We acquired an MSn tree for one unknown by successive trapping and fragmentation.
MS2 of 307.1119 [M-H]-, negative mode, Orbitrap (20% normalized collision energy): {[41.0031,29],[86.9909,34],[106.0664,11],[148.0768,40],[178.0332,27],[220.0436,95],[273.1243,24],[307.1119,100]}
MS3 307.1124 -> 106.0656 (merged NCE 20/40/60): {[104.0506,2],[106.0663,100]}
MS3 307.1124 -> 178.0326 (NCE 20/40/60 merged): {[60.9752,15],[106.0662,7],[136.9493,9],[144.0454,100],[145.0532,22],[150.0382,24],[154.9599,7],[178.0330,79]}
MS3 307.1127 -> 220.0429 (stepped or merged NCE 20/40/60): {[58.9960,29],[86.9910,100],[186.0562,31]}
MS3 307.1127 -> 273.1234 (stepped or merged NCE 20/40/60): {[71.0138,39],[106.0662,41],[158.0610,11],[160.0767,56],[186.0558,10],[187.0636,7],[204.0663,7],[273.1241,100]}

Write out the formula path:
C15H19N2O3S- -(C8H11NO3S)-> C7H8N-
C15H19N2O3S- -(C6H11NO2)-> C9H8NOS-
C15H19N2O3S- -(C4H9NO)-> C11H10NO2S-
C15H19N2O3S- -(H2S)-> C15H17N2O3-
Q: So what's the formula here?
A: C15H20N2O3S
Q: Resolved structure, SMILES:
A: Cc1ccc(NC(=O)CSCC(=O)N2CCOCC2)cc1
Q: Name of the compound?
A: N-(4-methylphenyl)-2-{[2-(4-morpholinyl)-2-oxoethyl]sulfanyl}acetamide
